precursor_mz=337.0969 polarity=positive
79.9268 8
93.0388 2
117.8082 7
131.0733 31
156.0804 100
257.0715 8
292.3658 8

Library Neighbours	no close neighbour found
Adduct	[M+H]+
Candidate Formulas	C14H16N4O4S (+1.2 ppm), C12H24ClF2O2PS (+1.5 ppm), C13H21ClN2O4S (-4.3 ppm), C14H17ClN6S (-8.2 ppm), C17H18ClFN2S (+9.8 ppm); 94 CHNOPSFCl formulas within 10 ppm
Formula	C14H16N4O4S
Fragments	131.0733 C9H9N+
Smiles	n1cc(S(=O)(=O)Nc2cc3c(cc2C(=O)O)CCCC3)n(C)n1
Name	3-(1-methyl-1H-1,2,3-triazole-5-sulfonamido)-5,6,7,8-tetrahydronaphthalene-2-carboxylic acid
Instrument	Bruker timsTOF Pro 2
Collision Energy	40 eV
Ccs	253.5
